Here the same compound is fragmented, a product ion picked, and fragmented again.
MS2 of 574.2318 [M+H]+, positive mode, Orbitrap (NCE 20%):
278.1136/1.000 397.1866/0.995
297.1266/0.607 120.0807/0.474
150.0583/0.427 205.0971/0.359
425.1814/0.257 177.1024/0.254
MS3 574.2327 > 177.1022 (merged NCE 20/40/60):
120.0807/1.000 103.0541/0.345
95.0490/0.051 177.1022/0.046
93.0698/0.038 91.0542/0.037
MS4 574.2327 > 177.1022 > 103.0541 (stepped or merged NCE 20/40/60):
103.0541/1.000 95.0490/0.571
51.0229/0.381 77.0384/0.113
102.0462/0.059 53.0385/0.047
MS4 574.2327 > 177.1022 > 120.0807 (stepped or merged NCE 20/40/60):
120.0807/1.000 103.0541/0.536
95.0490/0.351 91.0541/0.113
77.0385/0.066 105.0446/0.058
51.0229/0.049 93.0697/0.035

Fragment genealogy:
C27H36N5O7S+ -(C17H23N3O6S)-> C10H13N2O+ -(C2H6N2O)-> C8H7+
C27H36N5O7S+ -(C17H23N3O6S)-> C10H13N2O+ -(C2H3NO)-> C8H10N+
Q: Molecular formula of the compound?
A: C27H35N5O7S
Q: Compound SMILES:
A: S(C)CCC(NC(=O)C(Cc1ccccc1)NC(=O)CNC(=O)CNC(=O)C(N)Cc1ccc(O)cc1)C(=O)O
Q: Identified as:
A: MET-enkephalin
